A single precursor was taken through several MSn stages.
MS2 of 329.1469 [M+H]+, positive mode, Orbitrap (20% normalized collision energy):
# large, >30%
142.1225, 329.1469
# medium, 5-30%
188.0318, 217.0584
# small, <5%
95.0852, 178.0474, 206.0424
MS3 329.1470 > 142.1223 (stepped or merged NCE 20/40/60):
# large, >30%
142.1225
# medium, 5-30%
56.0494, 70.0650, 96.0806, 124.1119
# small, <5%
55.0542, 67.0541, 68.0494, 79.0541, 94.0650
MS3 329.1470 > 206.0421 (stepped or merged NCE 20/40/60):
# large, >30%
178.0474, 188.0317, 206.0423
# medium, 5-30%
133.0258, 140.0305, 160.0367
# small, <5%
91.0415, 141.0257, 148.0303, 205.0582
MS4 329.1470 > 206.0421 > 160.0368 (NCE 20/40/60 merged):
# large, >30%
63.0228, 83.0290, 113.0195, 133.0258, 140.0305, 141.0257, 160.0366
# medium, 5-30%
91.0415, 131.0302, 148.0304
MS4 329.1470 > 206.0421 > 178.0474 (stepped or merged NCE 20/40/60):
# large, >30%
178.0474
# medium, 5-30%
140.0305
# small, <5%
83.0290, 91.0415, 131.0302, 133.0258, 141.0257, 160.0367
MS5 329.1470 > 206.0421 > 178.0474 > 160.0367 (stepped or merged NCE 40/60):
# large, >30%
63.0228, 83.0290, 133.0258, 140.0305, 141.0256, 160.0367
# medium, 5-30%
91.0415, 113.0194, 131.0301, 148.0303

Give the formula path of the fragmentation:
C16H20F3N2O2+ -(C8H4F3NO)-> C8H16NO+
Formula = C16H19F3N2O2
Smiles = O=C(Cc1cc(C(F)(F)F)ccn1)N1CC(C2CCOCC2)C1
